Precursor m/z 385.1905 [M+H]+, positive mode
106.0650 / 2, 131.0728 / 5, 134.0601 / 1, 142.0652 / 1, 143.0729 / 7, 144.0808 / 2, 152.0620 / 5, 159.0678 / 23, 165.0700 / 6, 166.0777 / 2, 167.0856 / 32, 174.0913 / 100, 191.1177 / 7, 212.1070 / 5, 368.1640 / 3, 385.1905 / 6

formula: C25H24N2O2
class: Diphenylmethanes
smiles: c1(C(C(=O)NCCc2c[nH]c3ccc(OC)cc23)c2ccccc2)ccccc1
instrument: Orbitrap ID-X
collision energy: NCE 20/30/60 merged
